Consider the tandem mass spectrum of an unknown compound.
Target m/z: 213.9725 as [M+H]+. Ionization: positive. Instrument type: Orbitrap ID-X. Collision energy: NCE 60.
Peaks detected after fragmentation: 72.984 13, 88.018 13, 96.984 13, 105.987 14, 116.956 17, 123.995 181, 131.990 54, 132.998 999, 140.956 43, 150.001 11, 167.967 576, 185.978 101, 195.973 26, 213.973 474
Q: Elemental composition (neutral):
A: C8H4ClNO2S
Q: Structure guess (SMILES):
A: O=C(O)c1csc2cc(Cl)cnc12
